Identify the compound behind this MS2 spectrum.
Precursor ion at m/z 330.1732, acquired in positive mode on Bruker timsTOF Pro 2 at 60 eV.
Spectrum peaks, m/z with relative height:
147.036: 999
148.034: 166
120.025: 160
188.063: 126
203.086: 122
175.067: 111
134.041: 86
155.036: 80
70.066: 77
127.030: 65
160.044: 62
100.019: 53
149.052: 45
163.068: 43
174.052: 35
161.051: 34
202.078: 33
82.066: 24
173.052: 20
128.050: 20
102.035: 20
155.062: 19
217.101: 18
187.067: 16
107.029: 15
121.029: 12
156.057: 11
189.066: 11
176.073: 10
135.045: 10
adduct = [M+H]+
formula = C17H20FN5O
groups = tertiary amine, aniline nitrogen, nitrile, benzene ring, piperazine, aryl fluoride
smiles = C(c1noc(C(C)C)n1)N1CCN(c2ccc(C#N)cc2F)CC1
name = 3-fluoro-4-(4-{[5-(propan-2-yl)-1,2,4-oxadiazol-3-yl]methyl}piperazin-1-yl)benzonitrile
